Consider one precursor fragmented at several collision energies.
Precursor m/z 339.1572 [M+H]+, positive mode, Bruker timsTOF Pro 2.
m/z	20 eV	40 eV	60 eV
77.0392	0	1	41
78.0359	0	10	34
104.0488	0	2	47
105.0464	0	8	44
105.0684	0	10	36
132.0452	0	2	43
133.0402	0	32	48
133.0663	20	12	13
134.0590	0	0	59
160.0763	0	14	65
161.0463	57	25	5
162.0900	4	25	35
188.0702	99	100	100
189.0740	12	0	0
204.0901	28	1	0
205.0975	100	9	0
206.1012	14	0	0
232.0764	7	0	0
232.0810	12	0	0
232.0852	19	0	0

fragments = 232.0810 C10H10N5O2+; 205.0975 C11H13N2O2+; 161.0463 C7H5N4O+; 160.0763 C10H10NO+; 134.0590 C8H8NO+; 133.0663 C9H9O+; 132.0452 C8H6NO+; 104.0488 C7H6N+
formula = C17H18N6O2
smiles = Cc1ccc(NC(=O)CN(C)C(=O)c2cnc3c(c2)nnn3C)cc1
